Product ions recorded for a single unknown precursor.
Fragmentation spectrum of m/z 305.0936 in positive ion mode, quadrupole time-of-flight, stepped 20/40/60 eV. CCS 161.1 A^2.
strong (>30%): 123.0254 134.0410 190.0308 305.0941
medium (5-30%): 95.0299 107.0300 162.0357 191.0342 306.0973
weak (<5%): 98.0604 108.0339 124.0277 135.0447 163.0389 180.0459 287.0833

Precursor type [M+H]+; M(neutral) = 305.0936 - 1.0073 = 304.0863 Da.
Formula: C15H13FN2O4, +1.3 ppm, RDBE 10 (one of 63 candidates at 10 ppm).
Observed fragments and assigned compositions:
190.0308 C10H5FNO2+, loss of C5H9NO2
162.0357 C9H5FNO+, loss of C6H9NO3
134.0410 C8H5FN+, loss of C7H9NO4
95.0299 C6H4F+, loss of C9H10N2O4
Substructures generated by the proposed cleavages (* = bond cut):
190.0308 *C(=O)c1ncoc1-c1ccccc1F
162.0357 *c1ncoc1-c1ccccc1F
95.0299 *c1ccccc1F
ID: C1C(C(=O)O)CCN1C(=O)c1ncoc1-c1ccccc1F  FORMULA: C15H13FN2O4
